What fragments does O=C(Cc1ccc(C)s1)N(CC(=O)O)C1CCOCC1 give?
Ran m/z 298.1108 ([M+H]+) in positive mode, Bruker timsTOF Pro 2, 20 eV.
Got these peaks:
(76.039,7%) <C2H6NO2+>;(85.064,4%) <C5H9O+>;(88.039,10%) <C3H6NO2+>;(111.027,45%) <C6H7S+>;(113.022,3%) <C5H5O3+>;(114.092,6%) <C6H12NO+>;(139.021,4%) <C7H7OS+>;(152.053,2%) <C8H10NS+>;(160.097,100%) <C7H14NO3+>;(180.049,2%) <C9H10NOS+>;(214.053,11%) <C9H12NO3S+>;(226.054,4%) <C10H12NO3S+>;(298.112,7%) <C14H20NO4S+>
CCS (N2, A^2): 168.3
